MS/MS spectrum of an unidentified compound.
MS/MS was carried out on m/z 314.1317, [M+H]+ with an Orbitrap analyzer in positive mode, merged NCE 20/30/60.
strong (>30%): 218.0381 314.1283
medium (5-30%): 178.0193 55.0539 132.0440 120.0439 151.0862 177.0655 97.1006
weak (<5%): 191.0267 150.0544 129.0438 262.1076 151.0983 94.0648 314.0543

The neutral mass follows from [M+H]+ as 314.1317 - 1.0073 = 313.1244 Da.
Candidates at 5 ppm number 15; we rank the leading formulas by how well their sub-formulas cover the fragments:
C17H19N3OS -1.5 ppm, 93%
C9H21ClFN7S -2.4 ppm, 92%
C16H21ClFNO2 -0.2 ppm, 87%
Fragment-based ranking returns C17H19N3OS; error = -1.5 ppm, RDBE = 10.
Fragment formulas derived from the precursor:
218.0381 C10H8N3OS+, loss of C7H12
191.0267 C9H7N2OS+, loss of C8H13N
178.0193 C8H6N2OS+, loss of C9H14N
97.1006 C7H13+, loss of C10H7N3OS
55.0539 C4H7+, loss of C13H13N3OS
Output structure N#CCSc1nc2ccccc2c(=O)n1CC1CCCCC1, formula C17H19N3OS.
